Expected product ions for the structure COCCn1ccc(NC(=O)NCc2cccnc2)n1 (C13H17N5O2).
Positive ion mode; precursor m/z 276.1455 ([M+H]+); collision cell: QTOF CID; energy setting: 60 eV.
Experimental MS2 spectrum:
135.0560 <606> = C7H7N2O+ | 110.0354 <36> = C4H4N3O+ | 109.0772 <29> = C6H9N2+ | 107.0609 <24> = C6H7N2+ | 96.0558 <33> = C4H6N3+ | 93.0575 <1000> = C6H7N+ | 92.0502 <473> = C6H6N+ | 81.0453 <49> = C4H5N2+ | 80.0498 <103> = C5H6N+
CCS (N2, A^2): 246.6
